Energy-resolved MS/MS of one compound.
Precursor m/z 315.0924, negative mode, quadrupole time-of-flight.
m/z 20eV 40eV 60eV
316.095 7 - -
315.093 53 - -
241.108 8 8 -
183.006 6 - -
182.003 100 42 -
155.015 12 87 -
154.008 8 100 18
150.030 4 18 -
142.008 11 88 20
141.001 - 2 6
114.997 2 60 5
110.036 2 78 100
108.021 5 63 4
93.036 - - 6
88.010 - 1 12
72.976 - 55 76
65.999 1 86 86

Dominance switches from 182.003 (C6H4N3O2S-) to 110.036 (C4H4N3O-) across the collision energy range.
{"adduct": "[M-H]-", "fragments": "182.003 C6H4N3O2S-, 154.008 C5H4N3OS-, 142.008 C4H4N3OS-, 110.036 C4H4N3O-, 108.021 C4H2N3O-, 72.976 C2HOS-", "formula": "C15H16N4O2S", "name": "6-amino-2-{[2-oxo-2-(1,2,3,4-tetrahydroisoquinolin-2-yl)ethyl]sulfanyl}-3,4-dihydropyrimidin-4-one", "smiles": "c1cccc2c1CN(C(=O)CSc1nc(N)cc(=O)[nH]1)CC2"}
